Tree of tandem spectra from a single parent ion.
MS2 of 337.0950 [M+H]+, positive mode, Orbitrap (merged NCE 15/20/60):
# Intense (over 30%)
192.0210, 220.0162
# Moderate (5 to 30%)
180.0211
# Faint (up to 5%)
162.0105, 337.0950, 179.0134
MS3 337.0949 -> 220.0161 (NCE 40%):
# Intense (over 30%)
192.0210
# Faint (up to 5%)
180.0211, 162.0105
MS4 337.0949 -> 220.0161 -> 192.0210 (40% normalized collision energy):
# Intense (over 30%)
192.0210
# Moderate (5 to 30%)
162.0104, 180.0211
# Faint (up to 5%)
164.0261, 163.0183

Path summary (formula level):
C16H18ClN2O4+ -(C5H11NO2)-> C11H7ClNO2+ -(CO)-> C10H7ClNO+
Composition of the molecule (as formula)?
C16H17ClN2O4
Can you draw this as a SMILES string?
O=C(O)CCCCNC(=O)COc1ccc(Cl)c2cccnc12
